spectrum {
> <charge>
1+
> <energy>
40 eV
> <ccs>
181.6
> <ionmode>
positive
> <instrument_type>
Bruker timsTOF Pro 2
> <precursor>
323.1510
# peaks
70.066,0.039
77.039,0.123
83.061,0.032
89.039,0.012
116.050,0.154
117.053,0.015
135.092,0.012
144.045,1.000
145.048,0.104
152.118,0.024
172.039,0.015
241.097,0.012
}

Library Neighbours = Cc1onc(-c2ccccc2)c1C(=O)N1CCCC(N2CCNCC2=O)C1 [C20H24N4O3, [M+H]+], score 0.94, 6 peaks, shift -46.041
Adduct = [M+H]+
Candidate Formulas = C18H18N4O2 (+2.3 ppm), C17H22O6 (+6.5 ppm), C15H24F2O3S (+7.1 ppm), C9H21F3N4O5 (-8.3 ppm); 39 CHNOPSFCl formulas within 10 ppm
Formula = C18H18N4O2
Diagnostic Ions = 77.039 = phenyl; 70.066 = pyrrolinium (proline/pyrrolidine immonium)
Rdbe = 12
Smiles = Cc1cnn(C2CCN(C(=O)c3cc(-c4ccccc4)no3)C2)c1
